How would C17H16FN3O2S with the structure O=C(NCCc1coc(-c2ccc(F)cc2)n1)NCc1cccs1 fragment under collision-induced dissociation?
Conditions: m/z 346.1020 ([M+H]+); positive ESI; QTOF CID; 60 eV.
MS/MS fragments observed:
MODERATE (5-30%) | 95.030 99.007 109.045 115.055 121.045 133.046 135.061 162.072 178.067
MAJOR (above 30% of base peak) | 97.011 122.041 123.025
CCS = 177.7
